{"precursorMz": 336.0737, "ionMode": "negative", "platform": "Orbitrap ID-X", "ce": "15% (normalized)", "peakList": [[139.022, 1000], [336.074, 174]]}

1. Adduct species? [M-H]-
2. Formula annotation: C16H19NO3S2
3. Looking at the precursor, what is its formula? C16H18NO3S2-
4. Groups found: ketone, sulfonamide, benzene ring, thiophene
5. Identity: N-(2-(5-acetylthiophen-2-yl)ethyl)-1-(m-tolyl)methanesulfonamide
6. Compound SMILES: CC(=O)c1ccc(CCNS(=O)(=O)Cc2cccc(C)c2)s1
